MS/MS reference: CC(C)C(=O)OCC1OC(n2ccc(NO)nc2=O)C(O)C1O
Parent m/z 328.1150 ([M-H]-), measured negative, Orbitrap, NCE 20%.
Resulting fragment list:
# Large (>30%)
126.0303,168.0406,328.1135
# Medium (5-30%)
87.0445,108.0324,125.0350,192.0405,240.0611
